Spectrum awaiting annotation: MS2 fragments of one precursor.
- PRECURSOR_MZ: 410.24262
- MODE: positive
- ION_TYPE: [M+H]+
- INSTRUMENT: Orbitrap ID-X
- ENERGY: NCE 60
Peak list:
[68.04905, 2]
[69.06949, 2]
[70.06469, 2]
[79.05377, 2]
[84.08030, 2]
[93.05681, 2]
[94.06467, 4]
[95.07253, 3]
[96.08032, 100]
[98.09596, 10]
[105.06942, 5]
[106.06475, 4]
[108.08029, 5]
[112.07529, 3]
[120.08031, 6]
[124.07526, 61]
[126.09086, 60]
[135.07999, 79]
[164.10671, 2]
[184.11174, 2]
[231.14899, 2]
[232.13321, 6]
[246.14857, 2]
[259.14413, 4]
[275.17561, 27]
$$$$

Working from [M+H]+: M = 410.24262 - 1.0073 = 409.2353 Da.
Accurate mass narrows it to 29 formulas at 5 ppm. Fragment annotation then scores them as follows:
C18H32N7O2P -0.4 ppm, 100%
C19H32ClN7O -0.8 ppm, 100%
C17H28FN9O2 +0.8 ppm, 100%
C14H29F2N9O3 -2.0 ppm, 100%
C24H31N3O3 -2.9 ppm, 100%
Tied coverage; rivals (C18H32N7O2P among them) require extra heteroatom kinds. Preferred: C24H31N3O3, -2.9 ppm, RDBE 11.
Annotated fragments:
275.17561 C16H23N2O2+, loss of C8H9NO
135.07999 C9H11O+, loss of C15H21N3O2
126.09086 C7H12NO+, loss of C17H20N2O2
124.07526 C7H10NO+, loss of C17H22N2O2
96.08032 C6H10N+, loss of C18H22N2O3
Everything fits COc1ccc(CCNC(=O)C2CCN(CC(=O)Nc3ccc(C)cc3)CC2)cc1, a C24H31N3O3 molecule.
